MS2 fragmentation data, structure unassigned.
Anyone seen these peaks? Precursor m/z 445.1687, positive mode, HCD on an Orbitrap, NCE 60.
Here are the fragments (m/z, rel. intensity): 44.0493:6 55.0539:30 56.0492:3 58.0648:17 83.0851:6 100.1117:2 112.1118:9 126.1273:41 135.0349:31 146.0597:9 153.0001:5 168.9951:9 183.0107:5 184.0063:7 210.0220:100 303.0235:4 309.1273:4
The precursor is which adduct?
[M+H]+
Exact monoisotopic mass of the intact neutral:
444.1631
What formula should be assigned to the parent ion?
C22H26FN4O3S+
What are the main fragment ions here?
135.0349 C7H4FN2+; 126.1273 C8H16N+; 55.0539 C4H7+
Ion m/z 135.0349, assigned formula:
C7H4FN2+
Which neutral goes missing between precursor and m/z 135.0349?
C15H22N2O3S
Elemental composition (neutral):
C22H25FN4O3S
DBE:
12
What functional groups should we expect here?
tertiary amine, sulfonamide, benzene ring, piperidine, aryl fluoride
What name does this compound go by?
2-[3-(4-FLUOROPHENYL)-1,2,4-OXADIAZOL-5-YL]-N-[2-(2-METHYLPIPERIDIN-1-YL)ETHYL]BENZENE-1-SULFONAMIDE
Putative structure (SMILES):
CC1CCCCN1CCNS(=O)(=O)c1ccccc1-c1nc(-c2ccc(F)cc2)no1
